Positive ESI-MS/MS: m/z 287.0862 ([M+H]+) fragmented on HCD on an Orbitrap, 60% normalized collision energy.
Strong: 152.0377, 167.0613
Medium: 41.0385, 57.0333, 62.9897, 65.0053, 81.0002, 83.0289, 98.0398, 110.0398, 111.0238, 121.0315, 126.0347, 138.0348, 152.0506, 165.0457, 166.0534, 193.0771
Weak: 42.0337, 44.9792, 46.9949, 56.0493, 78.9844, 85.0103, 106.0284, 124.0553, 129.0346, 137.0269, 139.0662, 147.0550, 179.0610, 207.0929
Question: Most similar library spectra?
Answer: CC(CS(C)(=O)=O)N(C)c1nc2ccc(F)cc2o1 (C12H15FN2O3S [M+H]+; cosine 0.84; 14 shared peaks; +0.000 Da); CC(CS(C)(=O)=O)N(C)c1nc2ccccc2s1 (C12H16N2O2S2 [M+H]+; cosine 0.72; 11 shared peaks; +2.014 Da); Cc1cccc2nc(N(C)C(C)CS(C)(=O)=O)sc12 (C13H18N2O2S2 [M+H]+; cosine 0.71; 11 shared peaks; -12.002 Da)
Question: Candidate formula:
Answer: C12H15FN2O3S
Question: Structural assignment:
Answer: CC(CS(C)(=O)=O)N(C)c1nc2c(F)cccc2o1
